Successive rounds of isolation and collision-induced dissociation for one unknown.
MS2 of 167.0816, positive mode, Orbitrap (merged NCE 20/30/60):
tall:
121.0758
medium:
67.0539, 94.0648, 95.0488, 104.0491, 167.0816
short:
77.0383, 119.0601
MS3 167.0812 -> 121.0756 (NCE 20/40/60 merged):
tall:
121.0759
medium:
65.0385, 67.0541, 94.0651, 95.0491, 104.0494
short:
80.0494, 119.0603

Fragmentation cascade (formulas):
C8H11N2O2+ -(CH2O2)-> C7H9N2+
- Which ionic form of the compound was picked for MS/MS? [M+H]+
- Best-fit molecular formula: C8H10N2O2
- Structure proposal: C1Cc2[nH]cnc2C(C(=O)O)C1
